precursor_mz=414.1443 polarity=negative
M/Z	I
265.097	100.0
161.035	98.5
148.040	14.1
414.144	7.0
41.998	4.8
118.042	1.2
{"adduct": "[M-H]-", "candidate_formulas": "C17H23F6N3S (-0.3 ppm), C19H30ClN3OS2 (-0.7 ppm), C16H25N5O6S (-2.4 ppm), C16H22FN5O7 (+3.0 ppm), C24H21N3O4 (-3.9 ppm); 72 CHNOPSFCl formulas within 5 ppm", "formula": "C24H21N3O4", "diagnostic_ions": "41.998 = cyanate", "smiles": "O=C(NO)c1ccc(Cn2c(=O)n(CCc3ccccc3)c(=O)c3ccccc32)cc1", "instrument": "Orbitrap ID-X", "collision_energy": "merged NCE 20/30/60"}
